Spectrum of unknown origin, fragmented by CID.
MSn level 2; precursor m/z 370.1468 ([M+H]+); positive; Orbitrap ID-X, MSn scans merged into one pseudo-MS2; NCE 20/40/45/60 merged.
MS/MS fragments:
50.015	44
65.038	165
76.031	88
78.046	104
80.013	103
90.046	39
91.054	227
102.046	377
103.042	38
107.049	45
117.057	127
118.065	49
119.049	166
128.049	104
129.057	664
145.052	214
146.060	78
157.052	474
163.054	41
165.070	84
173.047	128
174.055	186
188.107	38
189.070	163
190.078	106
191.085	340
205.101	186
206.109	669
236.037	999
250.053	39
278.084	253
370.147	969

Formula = C21H23NO3S
Class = Phenylpropanoids and polyketides / Stilbenes
Groups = lactam; sulfone; benzene ring
Name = Imrecoxib
Smiles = CCCN1CC(c2ccc(S(C)(=O)=O)cc2)=C(c2ccc(C)cc2)C1=O
